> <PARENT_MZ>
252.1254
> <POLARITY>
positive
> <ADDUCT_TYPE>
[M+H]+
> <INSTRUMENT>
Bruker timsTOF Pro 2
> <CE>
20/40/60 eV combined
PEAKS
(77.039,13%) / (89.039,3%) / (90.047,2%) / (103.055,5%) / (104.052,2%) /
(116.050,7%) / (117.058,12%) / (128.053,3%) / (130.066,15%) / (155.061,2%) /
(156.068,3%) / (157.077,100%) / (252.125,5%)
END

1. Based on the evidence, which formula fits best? C14H13N5
2. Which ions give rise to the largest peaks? 157.077 C10H9N2+, 77.039 C6H5+
3. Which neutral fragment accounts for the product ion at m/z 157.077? C4H5N3
4. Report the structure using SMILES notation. c1ccc(-n2ccc(CNc3cnccn3)n2)cc1
5. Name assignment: N-[(1-phenyl-1H-pyrazol-3-yl)methyl]pyrazin-2-amine
